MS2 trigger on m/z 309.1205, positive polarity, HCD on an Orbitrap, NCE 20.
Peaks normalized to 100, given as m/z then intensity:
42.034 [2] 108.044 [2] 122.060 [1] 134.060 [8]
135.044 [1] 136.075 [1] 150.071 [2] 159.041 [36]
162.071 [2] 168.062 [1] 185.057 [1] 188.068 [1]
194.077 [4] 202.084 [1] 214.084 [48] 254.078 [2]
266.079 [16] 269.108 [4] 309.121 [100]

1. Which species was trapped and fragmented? [M+H]+
2. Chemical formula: C16H15F3N2O
3. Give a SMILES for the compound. FC(F)(F)c1ccccc1CN1CC(Oc2ccncc2)C1
